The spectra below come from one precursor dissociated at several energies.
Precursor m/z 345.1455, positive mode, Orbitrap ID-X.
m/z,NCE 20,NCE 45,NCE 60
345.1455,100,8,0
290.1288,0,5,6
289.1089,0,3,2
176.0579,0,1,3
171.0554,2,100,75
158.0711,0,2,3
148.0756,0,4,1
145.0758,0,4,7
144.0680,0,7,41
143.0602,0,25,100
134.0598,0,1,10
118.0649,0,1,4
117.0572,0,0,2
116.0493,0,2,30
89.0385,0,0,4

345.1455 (C19H17N6O+) rules the low-energy spectrum, and 143.0602 (C9H7N2+) rules the high-energy one.
Question: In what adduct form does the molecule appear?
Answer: [M+H]+
Question: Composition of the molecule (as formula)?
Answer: C19H16N6O
Question: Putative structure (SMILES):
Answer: Cc1nc(-c2cccc(NC(=O)c3ccc(-n4ccnc4)cc3)c2)n[nH]1
